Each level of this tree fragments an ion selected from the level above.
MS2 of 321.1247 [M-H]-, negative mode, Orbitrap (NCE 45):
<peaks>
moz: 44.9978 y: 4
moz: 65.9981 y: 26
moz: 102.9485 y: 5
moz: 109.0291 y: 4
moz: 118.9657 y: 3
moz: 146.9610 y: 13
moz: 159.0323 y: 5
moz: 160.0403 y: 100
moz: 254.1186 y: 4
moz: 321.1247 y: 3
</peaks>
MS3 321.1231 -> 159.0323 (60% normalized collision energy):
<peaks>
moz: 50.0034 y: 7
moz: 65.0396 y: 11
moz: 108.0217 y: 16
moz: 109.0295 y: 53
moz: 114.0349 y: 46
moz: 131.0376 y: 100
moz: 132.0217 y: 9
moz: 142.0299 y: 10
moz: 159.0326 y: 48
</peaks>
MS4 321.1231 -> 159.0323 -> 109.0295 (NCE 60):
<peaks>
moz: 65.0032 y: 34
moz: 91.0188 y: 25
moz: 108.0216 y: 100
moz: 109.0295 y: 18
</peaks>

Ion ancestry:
C19H17N2O3- -(C10H12NO)-> C9H5NO2- -(C3N)-> C6H5O2-
Formula: C19H18N2O3
Class: Phenylpropanoids and polyketides > Cinnamic acids and derivatives > Hydroxycinnamic acids and derivatives
Smiles: N#CC(=Cc1ccc(O)c(O)c1)C(=O)NCCCc1ccccc1
Name: TYRPHOSTIN AG 555
